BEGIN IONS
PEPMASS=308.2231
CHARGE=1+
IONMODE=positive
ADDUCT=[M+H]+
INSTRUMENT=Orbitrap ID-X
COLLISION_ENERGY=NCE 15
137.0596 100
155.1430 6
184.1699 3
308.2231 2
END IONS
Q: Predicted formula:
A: C18H29NO3
Q: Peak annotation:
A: 155.1430 C10H19O+; 137.0596 C8H9O2+
Q: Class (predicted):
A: Phenols
Q: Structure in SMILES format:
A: C(CC)CCCCCCC(=O)NCc1ccc(O)c(OC)c1
Q: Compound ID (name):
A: n-vanillyldecanamide
Q: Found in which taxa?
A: Capsicum annuum
